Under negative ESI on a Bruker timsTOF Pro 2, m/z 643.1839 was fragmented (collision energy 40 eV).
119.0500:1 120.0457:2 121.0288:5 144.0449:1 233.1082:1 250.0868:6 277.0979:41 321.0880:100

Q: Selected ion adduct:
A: [2M-H]-
Q: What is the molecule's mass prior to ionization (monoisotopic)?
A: 322.0954
Q: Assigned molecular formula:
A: C18H14N2O4
Q: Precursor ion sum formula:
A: C36H27N4O8-
Q: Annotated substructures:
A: carboxylic acid; amide; benzene ring
Q: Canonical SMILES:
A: O=C(O)c1cccc(C(=O)NCc2coc(-c3ccccc3)n2)c1
